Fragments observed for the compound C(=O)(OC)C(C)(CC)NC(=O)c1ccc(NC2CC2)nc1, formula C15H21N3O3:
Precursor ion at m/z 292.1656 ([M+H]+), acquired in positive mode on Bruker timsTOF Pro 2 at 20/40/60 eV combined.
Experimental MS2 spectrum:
78.0343 3 C5H4N+
106.0657 3
118.0550 4 C7H6N2+
119.0606 5 C7H7N2+
121.0402 4 C6H5N2O+
133.0766 9 C8H9N2+
134.0605 3
134.0842 6 C8H10N2+
160.0879 3 C9H10N3+
161.0718 28 C9H9N2O+
175.0888 5 C10H11N2O+
177.1030 3 C10H13N2O+
178.0988 3 C9H12N3O+
191.1191 3 C11H15N2O+
203.1063 6
232.1449 43 C13H18N3O+
292.1664 100 C15H22N3O3+
